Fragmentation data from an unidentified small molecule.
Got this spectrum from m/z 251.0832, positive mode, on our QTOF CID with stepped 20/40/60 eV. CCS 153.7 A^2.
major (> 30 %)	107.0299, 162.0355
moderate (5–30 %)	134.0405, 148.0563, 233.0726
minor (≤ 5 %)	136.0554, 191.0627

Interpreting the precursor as [M+H]+ gives M = 251.0832 - 1.0073, i.e. 250.0759 Da.
Candidates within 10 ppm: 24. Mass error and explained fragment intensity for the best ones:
C12H11FN2O3 +2.2 ppm, 100%
C6H12FN6O2P +6.3 ppm, 100%
C15H10N2O2 +6.8 ppm, 50%
C10H8F2N6 -7.7 ppm, 95%
C7H14N4O4S +9.4 ppm, 71%
Fragment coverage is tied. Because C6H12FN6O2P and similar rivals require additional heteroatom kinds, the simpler C12H11FN2O3 is chosen (+2.2 ppm; RDBE 8).
Assigned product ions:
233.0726 C12H10FN2O2+, loss of water (H2O)
191.0627 C10H8FN2O+, loss of acetic acid (C2H4O2)
162.0355 C9H5FNO+, loss of C3H7NO2
134.0405 C8H5FN+, loss of C4H7NO3
Candidate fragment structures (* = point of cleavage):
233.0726 *C(=O)CCNC(=O)c1cc2c(F)cccc2[nH]1
191.0627 *CNC(=O)c1cc2c(F)cccc2[nH]1
162.0355 *C(=O)c1cc2c(F)cccc2[nH]1
134.0405 *c1cc2c(F)cccc2[nH]1
ID: O=C(O)CCNC(=O)c1cc2c(F)cccc2[nH]1  FORMULA: C12H11FN2O3
